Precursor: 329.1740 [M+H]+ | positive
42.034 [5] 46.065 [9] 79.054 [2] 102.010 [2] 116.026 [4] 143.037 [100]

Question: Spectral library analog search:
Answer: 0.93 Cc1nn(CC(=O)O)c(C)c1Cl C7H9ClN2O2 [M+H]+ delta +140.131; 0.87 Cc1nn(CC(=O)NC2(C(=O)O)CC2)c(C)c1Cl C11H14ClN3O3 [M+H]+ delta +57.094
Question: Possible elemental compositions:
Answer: C15H25ClN4O2 (+0.4 ppm), C10H22F2N6O4 (-1.0 ppm), C8H25ClN10S (-1.7 ppm), C11H23F3N6S (+3.1 ppm); 19 CHNOPSFCl formulas within 5 ppm
Question: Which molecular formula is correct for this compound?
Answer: C15H25ClN4O2
Question: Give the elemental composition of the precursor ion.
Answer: C15H26ClN4O2+
Question: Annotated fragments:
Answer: 143.037 C6H8ClN2+, 46.065 C2H8N+, 42.034 C2H4N+
Question: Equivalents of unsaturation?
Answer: 5
Question: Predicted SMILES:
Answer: Cc1nn(CC(=O)NC(CC(C)C)C(=O)N(C)C)c(C)c1Cl
Question: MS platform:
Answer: Orbitrap ID-X
Question: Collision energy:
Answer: NCE 60
